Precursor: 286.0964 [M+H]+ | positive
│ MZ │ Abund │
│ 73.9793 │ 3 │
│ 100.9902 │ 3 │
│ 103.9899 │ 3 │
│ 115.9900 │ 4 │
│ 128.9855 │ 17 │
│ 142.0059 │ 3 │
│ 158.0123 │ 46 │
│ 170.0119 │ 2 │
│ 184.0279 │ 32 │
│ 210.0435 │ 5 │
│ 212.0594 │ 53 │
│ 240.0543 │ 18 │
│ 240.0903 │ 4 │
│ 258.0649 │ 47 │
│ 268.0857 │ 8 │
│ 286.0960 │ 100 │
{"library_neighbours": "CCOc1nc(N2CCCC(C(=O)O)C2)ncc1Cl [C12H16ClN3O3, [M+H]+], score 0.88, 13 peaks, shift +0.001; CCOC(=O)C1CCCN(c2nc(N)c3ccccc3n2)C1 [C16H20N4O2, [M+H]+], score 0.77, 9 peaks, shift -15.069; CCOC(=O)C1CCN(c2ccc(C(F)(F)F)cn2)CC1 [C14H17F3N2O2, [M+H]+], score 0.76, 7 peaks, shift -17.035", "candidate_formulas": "C8H17FN3O5P (+0.5 ppm), C12H16ClN3O3 (+3.9 ppm), C7H17Cl2N7O (+6.9 ppm), C8H20N3O4PS (-7.3 ppm), C15H12FN3O2 (-7.8 ppm); 28 CHNOPSFCl formulas within 10 ppm", "formula": "C12H16ClN3O3", "fragments": "258.0649 C10H13ClN3O3+, 240.0543 C10H11ClN3O2+, 212.0594 C9H11ClN3O+, 184.0279 C7H7ClN3O+, 158.0123 C5H5ClN3O+", "smiles": "CCOc1nc(N2CCC(C(=O)O)CC2)ncc1Cl", "instrument": "Bruker timsTOF Pro 2", "collision_energy": "stepped 20/40/60 eV", "ccs": "164.9"}
